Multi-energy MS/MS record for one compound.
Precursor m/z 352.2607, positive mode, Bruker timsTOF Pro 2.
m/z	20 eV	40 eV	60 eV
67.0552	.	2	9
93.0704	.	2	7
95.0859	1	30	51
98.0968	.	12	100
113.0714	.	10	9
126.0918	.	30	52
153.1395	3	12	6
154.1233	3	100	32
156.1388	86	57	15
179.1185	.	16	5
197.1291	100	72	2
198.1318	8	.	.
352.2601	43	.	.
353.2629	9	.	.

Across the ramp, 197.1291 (C10H17N2O2+) is the base peak at the low end and 98.0968 (C6H12N+) at the high end.
ADDUCT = [M+H]+
FORMULA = C19H33N3O3
SMILES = O=C1CCCCCN1CCCNC(=O)N1CCOCC2(CCCC2)C1
